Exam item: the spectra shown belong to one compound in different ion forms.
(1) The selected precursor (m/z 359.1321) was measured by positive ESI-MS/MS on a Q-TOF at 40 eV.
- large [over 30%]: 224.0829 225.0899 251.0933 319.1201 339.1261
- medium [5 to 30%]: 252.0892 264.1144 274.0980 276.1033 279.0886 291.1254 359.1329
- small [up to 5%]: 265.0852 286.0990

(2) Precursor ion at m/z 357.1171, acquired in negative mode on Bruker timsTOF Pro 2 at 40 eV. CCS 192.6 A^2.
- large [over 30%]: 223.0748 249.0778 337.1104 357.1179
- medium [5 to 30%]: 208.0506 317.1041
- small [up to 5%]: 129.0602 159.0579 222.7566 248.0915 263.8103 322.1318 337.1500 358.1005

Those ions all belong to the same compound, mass 358.1248 from 359.1321 as [M+H]+, 358.1244 from 357.1171 as [M-H]-.
Formula: C18H16F2N4O2
Fragments: from the [M-H]- precursor, 337.1104 C18H14FN4O2-, 317.1041 C18H13N4O2-, 249.0778 C14H9N4O-, 208.0506 C12H6N3O-
Smiles: Cn1c(=O)[nH]c2ncc(-c3cccc(C(=O)NC4(C(F)F)CC4)c3)cc21
